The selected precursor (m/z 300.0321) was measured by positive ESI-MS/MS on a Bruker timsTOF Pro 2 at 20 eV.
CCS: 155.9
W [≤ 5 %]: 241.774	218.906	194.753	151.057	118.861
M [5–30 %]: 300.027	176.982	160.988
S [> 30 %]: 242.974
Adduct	[M+H-H2O]+
Neutral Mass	317.0345
Candidate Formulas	C10H10Cl2FN7 (-1.5 ppm), C10H11F4NO4S (+2.8 ppm), C16H12FNOS2 (+3.0 ppm), C10H14F3NO3S2 (-4.2 ppm), C11H4F5N5O (+5.6 ppm); 70 CHNOPSFCl formulas within 10 ppm
Formula	C10H11F4NO4S
Rdbe	4
Groups	alcohol; sulfonamide; benzene ring; trifluoromethyl; aryl fluoride
Smiles	CC(O)CNS(=O)(=O)c1c(F)cccc1OC(F)(F)F
